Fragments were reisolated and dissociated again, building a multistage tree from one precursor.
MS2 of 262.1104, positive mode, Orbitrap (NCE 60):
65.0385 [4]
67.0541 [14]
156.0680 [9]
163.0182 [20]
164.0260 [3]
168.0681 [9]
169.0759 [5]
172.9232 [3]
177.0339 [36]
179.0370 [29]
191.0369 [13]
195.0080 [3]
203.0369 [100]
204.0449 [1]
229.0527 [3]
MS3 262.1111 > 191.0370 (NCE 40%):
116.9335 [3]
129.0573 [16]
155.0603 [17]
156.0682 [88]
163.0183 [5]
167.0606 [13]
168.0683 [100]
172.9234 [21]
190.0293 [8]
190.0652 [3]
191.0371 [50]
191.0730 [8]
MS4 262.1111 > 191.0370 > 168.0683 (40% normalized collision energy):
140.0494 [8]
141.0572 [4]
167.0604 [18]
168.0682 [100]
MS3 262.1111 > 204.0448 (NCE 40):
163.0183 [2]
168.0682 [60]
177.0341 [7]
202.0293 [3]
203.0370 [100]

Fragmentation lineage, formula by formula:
C14H17ClN3+ -(C4H9N)-> C10H8ClN2+
C14H17ClN3+ -(C3H8N)-> C11H9ClN2+
{"adduct": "[M+H]+", "formula": "C14H16ClN3", "smiles": "NC(CNc1ccnc2cc(Cl)ccc12)C1CC1"}
